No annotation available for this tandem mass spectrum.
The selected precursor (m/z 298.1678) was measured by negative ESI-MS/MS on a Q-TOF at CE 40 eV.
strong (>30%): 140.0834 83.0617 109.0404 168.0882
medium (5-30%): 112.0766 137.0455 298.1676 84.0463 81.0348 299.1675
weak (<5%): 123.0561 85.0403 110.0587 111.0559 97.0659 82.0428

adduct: [M-H]-
formula: C16H21N5O
smiles: CN(C(=O)CCCc1nnn[nH]1)C1CCc2ccccc2C1
